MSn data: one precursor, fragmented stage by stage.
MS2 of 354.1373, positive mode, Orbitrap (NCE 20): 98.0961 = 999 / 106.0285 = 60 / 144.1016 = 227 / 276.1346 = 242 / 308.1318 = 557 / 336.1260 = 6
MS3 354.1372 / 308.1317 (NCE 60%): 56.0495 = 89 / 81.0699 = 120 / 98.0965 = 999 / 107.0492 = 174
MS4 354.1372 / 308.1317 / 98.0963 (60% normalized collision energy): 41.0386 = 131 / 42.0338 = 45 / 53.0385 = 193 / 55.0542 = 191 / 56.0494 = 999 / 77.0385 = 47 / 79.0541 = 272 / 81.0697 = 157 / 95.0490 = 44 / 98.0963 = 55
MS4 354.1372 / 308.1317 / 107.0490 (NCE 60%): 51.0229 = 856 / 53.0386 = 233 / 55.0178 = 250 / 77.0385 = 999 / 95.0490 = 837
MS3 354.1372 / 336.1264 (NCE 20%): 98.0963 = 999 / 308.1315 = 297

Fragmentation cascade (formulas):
C17H24NO5S+, minus CH2O2 gives C16H22NO3S+, minus C10H10O3S gives C6H12N+
C17H24NO5S+, minus CH2O2 gives C16H22NO3S+, minus C9H15NO2S gives C7H7O+
C17H24NO5S+, minus H2O gives C17H22NO4S+
{"adduct": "[M+H]+", "formula": "C17H23NO5S", "smiles": "CCS(=O)(=O)c1ccc(CC(=O)NC2(C(=O)O)CCCCC2)cc1"}
